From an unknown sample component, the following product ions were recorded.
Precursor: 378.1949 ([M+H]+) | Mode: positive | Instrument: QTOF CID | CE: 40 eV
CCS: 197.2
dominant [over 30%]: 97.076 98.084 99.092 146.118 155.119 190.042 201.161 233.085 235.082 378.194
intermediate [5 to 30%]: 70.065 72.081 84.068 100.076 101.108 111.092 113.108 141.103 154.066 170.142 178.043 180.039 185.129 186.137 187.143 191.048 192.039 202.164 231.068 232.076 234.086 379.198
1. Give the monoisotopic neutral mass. 377.1870
2. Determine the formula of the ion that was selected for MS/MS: C20H29ClN3O2+
3. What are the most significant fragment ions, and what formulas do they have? 233.085 C13H14ClN2+; 201.161 C10H21N2O2+; 190.042 C11H9ClN+; 155.119 C8H15N2O+; 146.118 C7H16NO2+; 99.092 C5H11N2+; 98.084 C5H10N2+; 97.076 C5H9N2+
4. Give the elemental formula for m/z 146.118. C7H16NO2+
5. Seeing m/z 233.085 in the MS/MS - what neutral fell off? C7H15NO2
6. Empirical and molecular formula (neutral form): C20H28ClN3O2
7. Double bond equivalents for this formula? 8
8. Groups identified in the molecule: alcohol, tertiary amine, benzene ring, pyridine, piperazine, aryl chloride
9. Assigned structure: CCOCC(O)CN1CCN(Cc2nc3ccccc3c(C)c2Cl)CC1
